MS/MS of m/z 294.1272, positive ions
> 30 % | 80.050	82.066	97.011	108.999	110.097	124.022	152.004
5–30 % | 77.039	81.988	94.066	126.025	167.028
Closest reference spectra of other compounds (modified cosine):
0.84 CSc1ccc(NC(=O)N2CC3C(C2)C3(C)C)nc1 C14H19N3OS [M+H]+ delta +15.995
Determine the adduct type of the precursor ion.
[M+H]+
What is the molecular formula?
C14H19N3O2S
What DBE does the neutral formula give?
7
Propose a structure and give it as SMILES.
OCC12CC1CCCN2C(=O)Nc1ccc(SC)cn1
Instrument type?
Bruker timsTOF Pro 2
CE:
60 eV
CCS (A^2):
168.3
